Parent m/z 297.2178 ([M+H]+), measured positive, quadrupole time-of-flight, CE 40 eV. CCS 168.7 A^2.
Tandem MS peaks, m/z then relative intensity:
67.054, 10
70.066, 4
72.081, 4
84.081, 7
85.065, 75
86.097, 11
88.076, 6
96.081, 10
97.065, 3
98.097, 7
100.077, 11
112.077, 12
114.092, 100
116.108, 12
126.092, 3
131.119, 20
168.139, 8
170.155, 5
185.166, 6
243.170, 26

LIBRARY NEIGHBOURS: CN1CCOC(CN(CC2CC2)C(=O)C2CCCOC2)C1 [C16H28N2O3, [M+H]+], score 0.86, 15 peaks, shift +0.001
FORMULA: C16H28N2O3
PRECURSOR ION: C16H29N2O3+
SMILES: CN1CCOC(CN(CC2CC2)C(=O)C2CCCCO2)C1
